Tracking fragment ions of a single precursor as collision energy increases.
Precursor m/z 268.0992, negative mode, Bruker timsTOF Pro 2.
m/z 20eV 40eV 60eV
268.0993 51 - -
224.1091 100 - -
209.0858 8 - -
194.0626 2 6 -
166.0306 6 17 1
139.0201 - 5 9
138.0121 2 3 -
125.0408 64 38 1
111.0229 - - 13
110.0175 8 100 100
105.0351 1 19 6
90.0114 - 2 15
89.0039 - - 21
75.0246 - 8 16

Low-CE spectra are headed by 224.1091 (C12H15FNO2-); high-CE spectra are headed by 110.0175 (C6H3FO-).
Adduct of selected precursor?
[M-H]-
Label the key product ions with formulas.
224.1091 C12H15FNO2-; 166.0306 C8H5FNO2-; 125.0408 C7H6FO-; 110.0175 C6H3FO-; 105.0351 C7H5O-; 90.0114 C6H2O-; 75.0246 C6H3-
Composition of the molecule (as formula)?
C13H16FNO4
Write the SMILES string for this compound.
COc1ccc(C(=O)NC(C(=O)O)C(C)C)cc1F
